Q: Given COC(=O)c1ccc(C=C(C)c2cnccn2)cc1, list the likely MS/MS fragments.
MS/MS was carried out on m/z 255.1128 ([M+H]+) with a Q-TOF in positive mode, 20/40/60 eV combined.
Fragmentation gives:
LARGE, 30-100%:
195.0922 [C13H11N2+], 223.0875 [C14H11N2O+]
MEDIUM, 5-30%:
115.0547 [C9H7+], 167.0724, 193.0766 [C13H9N2+], 194.0838 [C13H10N2+], 255.1133 [C15H15N2O2+]
CCS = 171.4
